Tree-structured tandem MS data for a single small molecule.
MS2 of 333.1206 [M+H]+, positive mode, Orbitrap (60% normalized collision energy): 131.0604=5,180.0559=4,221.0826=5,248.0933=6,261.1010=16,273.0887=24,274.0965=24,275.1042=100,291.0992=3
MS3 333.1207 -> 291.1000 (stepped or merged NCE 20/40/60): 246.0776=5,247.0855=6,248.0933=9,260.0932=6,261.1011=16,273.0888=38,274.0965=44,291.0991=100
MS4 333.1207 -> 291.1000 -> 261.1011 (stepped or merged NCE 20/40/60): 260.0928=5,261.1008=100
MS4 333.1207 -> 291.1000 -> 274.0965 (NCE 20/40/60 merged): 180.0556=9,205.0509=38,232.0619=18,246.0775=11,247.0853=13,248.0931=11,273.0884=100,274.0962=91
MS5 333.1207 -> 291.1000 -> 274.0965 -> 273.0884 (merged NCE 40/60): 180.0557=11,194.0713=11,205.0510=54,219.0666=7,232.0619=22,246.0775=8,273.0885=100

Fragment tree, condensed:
C16H13N8O+ -(CH2N2)-> C15H11N6O+ -(NO)-> C15H11N5+
C16H13N8O+ -(CH2N2)-> C15H11N6O+ -(HO)-> C15H10N6+ -(H)-> C15H9N6+
{"formula": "C16H12N8O", "smiles": "Cc1nc2ccc(-n3c(-c4nonc4N)nc4cnccc43)cc2[nH]1"}
